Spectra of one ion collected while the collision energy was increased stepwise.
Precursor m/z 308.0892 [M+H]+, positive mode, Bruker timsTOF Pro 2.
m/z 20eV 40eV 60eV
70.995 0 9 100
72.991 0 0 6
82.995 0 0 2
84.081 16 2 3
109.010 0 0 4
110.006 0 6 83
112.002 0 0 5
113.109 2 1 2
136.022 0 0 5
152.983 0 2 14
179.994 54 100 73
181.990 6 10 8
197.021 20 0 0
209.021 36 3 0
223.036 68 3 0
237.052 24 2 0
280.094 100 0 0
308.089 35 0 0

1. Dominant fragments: 280.094 C13H18N3S2+, 237.052 C11H13N2S2+, 223.036 C10H11N2S2+, 209.021 C9H9N2S2+, 197.021 C8H9N2S2+, 179.994 C8H6NS2+, 110.006 C5H4NS+, 84.081 C5H10N+
2. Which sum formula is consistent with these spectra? C14H17N3OS2
3. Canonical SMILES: CC1C(=O)NCCCN1Cc1csc(-c2ccsc2)n1
